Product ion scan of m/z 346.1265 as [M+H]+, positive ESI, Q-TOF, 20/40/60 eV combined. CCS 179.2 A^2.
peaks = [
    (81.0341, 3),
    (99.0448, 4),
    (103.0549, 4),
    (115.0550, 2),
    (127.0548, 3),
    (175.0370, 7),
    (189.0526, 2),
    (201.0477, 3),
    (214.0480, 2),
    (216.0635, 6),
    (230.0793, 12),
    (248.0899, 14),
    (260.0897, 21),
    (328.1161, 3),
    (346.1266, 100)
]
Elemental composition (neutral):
C16H18F3NO4
Suggested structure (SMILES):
O=C(O)C1(CN2CCOC(c3cccc(OC(F)(F)F)c3)C2)CC1
Name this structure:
1-({2-[3-(trifluoromethoxy)phenyl]morpholin-4-yl}methyl)cyclopropane-1-carboxylic acid
